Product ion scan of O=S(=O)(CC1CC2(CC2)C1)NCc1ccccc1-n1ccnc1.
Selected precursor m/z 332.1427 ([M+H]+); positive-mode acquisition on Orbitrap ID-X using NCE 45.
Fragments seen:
(55.0542 : 8)
(67.0541 : 40)
(91.0542 : 2)
(93.0698 : 7)
(95.0854 : 13)
(130.0651 : 27)
(144.0682 : 2)
(145.0760 : 2)
(155.0604 : 4)
(156.0681 : 5)
(157.0759 : 100)
(172.0869 : 65)
(173.0947 : 3)
(174.1026 : 10)
(220.0541 : 2)
(332.1423 : 3)
